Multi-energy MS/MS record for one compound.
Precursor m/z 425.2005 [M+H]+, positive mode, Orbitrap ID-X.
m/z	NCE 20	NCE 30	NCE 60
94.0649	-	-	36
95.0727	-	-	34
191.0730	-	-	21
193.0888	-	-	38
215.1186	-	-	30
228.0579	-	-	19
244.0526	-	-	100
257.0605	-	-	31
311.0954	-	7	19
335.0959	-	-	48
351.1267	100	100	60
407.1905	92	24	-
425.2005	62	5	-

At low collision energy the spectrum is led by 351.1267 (C21H20ClN2O+); at high energy, 244.0526 (C14H11ClNO+) takes over.
1. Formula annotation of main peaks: 351.1267 C21H20ClN2O+, 335.0959 C20H16ClN2O+, 311.0954 C18H16ClN2O+, 244.0526 C14H11ClNO+, 228.0579 C14H11ClN+, 215.1186 C13H15N2O+
2. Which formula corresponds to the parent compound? C25H29ClN2O2
3. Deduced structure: C1(c2cc(-c3ccc(Cl)cc3)n(-c3ccccc3OC)n2)CC(C)(C)OC(C)(C)C1
4. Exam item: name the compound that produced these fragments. Cav 2.2 blocker 1
